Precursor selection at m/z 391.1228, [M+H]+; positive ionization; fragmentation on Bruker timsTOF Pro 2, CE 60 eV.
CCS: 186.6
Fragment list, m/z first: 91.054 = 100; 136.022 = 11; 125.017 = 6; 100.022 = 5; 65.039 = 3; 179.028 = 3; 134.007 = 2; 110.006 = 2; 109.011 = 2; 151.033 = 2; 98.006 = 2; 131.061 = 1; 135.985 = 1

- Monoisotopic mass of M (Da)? 390.1150
- Annotated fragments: 179.028 C8H7N2OS+; 125.017 C5H5N2S+; 91.054 C7H7+
- State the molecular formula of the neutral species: C21H18N4O2S
- What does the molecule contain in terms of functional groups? amide, benzene ring, pyridine, thiophene
- Canonical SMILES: O=C(CCc1nc(-c2ccsc2)no1)N(Cc1ccccc1)c1ccccn1
- State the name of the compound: N-benzyl-N-(pyridin-2-yl)-3-[3-(thiophen-3-yl)-1,2,4-oxadiazol-5-yl]propanamide
